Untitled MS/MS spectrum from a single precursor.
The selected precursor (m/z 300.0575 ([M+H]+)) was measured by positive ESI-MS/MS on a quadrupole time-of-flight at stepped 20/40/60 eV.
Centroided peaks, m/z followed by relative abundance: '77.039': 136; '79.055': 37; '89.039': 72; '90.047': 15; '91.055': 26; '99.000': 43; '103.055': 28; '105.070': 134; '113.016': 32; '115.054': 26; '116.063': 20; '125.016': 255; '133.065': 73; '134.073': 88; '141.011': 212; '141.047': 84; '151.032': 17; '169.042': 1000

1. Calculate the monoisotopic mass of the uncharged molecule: 299.0495
2. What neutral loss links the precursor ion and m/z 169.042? C3H5N3OS
3. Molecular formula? C12H14ClN3O2S
4. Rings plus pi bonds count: 7
5. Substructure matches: benzene ring; aryl chloride
6. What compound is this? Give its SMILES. CCOc1cccc(Cl)c1Cn1cnnc1S(C)=O
